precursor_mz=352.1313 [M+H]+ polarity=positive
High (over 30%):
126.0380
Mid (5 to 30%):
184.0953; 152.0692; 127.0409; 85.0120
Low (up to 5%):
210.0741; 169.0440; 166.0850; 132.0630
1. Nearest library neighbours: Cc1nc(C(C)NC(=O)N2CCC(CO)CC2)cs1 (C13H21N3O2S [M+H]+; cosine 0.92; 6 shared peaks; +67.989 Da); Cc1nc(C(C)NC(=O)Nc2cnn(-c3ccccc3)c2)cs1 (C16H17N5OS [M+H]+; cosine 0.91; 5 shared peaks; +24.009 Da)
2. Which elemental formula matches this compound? C14H20F3N3O2S
3. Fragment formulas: 184.0953 C7H13F3NO+; 152.0692 C6H9F3N+; 132.0630 C6H8F2N+
4. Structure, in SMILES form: COC1(C(F)(F)F)CCN(C(=O)NC(C)c2csc(C)n2)CC1
5. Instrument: Bruker timsTOF Pro 2
6. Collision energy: 40 eV
7. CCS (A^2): 178.2
